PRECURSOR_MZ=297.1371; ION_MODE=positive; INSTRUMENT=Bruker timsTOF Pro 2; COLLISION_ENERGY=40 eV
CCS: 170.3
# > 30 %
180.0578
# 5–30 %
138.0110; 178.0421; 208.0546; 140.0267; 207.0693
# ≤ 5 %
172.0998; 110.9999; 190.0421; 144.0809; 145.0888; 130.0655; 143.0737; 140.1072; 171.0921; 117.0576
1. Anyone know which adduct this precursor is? [M+H]+
2. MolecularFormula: C15H21ClN2O2
3. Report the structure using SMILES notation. CC(C)(CO)NC(=O)C1CCN(c2ccccc2Cl)C1
